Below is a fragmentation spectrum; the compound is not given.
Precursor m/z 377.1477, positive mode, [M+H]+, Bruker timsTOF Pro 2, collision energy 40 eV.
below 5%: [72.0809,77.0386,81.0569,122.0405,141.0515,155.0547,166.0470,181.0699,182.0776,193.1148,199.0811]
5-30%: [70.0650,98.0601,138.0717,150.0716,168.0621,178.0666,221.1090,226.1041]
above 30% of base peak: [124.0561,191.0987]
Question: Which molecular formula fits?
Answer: C20H19F3N2O2
Question: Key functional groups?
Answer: lactam; tertiary amine; benzene ring; morpholine; aryl fluoride
Question: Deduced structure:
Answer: O=C1C(N2CCOC(c3ccc(F)c(F)c3)C2)CCN1c1ccccc1F
